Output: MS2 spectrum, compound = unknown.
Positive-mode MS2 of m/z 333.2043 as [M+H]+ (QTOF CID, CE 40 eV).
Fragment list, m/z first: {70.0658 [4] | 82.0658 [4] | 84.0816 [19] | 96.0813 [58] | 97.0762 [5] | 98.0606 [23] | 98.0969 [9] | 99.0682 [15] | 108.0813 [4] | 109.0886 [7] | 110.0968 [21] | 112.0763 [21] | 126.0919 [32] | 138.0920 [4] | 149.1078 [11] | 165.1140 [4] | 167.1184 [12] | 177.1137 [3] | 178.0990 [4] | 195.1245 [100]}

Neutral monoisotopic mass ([M+H]+): 333.2043 - 1.0073 = 332.1970 Da
27 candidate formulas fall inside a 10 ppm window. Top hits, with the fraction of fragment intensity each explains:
C13H25FN6O3 -0.6 ppm, 99%
C14H29N4O3P -2.1 ppm, 99%
C16H24N6O2 +2.9 ppm, 100%
C15H28N2O6 +6.9 ppm, 96%
C13H28N6O2S -7.3 ppm, 98%
Equal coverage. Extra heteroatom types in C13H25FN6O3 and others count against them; C16H24N6O2 stands (+2.9 ppm, RDBE 8).
Product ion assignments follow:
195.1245 C9H15N4O+, loss of C7H10N2O
126.0919 C7H12NO+, loss of C9H13N5O
112.0763 C6H10NO+, loss of C10H15N5O
110.0968 C7H12N+, loss of C9H13N5O2
98.0606 C5H8NO+, loss of C11H17N5O
96.0813 C6H10N+, loss of C10H15N5O2
84.0816 C5H10N+, loss of C11H15N5O2; tetrahydropyridinium (piperidine type)
These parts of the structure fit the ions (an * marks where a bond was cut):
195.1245 *CN1CCCC(O)(Cn2ccnn2)C1
126.0919 *CN1CCCC(O)(C*)C1
98.0606 *N1CCCC(*)(O)C1
The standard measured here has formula C16H24N6O2 and structure OC1(Cn2ccnn2)CCCN(Cc2nc(C3CCCC3)no2)C1.
